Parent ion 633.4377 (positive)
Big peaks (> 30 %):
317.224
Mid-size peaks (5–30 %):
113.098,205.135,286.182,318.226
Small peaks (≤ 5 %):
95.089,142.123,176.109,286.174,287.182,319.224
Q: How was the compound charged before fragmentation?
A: [2M+H]+
Q: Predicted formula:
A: C19H28N2O2
Q: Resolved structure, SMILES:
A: C1COCCC1C(C)NCC1CC(=O)N(C)C1c1ccccc1
Q: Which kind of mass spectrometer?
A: Bruker timsTOF Pro 2
Q: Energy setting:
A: 40 eV
Q: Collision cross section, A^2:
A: 255.8
